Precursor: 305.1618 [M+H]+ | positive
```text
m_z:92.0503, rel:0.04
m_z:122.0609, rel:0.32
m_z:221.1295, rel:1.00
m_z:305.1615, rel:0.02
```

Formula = C15H20N4O3
Name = (2R,3S)-4-[(2-methoxypyridin-3-yl)methyl]-2-methyl-3-(3-methyl-1,2,4-oxadiazol-5-yl)morpholine
Smiles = c1ccnc(OC)c1CN1CCOC(C)C1c1nc(C)no1
Instrument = Bruker timsTOF Pro 2
Collision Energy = 20 eV
Ccs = 163.7
